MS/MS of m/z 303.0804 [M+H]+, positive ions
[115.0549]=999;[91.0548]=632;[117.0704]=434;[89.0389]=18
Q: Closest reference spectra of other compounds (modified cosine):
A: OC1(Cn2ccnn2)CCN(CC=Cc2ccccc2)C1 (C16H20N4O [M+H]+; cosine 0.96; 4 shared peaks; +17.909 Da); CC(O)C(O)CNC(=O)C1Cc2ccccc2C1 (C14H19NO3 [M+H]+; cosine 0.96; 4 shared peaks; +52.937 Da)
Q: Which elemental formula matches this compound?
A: C15H14N2O3S
Q: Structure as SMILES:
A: O=C(O)c1csc(CNC(=O)C2(c3ccccc3)CC2)n1
Q: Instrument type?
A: Bruker timsTOF Pro 2
Q: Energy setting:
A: 60 eV
Q: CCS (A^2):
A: 170.7
